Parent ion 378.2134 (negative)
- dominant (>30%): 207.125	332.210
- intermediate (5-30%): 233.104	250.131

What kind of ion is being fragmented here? [M+HCOO]-
Formulas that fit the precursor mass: C17H27N5O2 (-3.8 ppm), C17H32FNO2S (+4.3 ppm), C14H28FN5O3 (-7.3 ppm), C12H27N7O4 (+8.2 ppm), C16H32ClN3O2 (-9.3 ppm); 12 CHNOPSFCl formulas within 10 ppm
Molecular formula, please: C17H27N5O2
Fragment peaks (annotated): 332.210 C17H26N5O2-; 250.131 C11H16N5O2-; 233.104 C11H13N4O2-; 207.125 C10H15N4O-
Which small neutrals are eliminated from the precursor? CH2O2 (formic acid from the adduct) to 332.210
DBE: 7
Contained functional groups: amide; urea; pyrazole
Top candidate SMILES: n1cc(NC(=O)NC(CC)CC=C)cn1CC(=O)NC1CCCC1
Which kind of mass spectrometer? Bruker timsTOF Pro 2
CE: 20 eV
Collision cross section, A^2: 197.6
